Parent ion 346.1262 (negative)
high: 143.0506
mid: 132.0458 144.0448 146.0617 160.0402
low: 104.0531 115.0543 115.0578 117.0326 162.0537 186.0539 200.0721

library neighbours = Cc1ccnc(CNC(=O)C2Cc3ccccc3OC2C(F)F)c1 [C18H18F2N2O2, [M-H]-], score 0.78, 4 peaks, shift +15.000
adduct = [M-H]-
neutral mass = 347.1333
formula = C19H19F2NO3
name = rac-(2R,3R)-2-(difluoromethyl)-N-{[3-(hydroxymethyl)phenyl]methyl}-3,4-dihydro-2H-1-benzopyran-3-carboxamide
smiles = O=C(NCc1cccc(CO)c1)C1Cc2ccccc2OC1C(F)F
instrument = Bruker timsTOF Pro 2
collision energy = 40 eV
ccs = 189.4
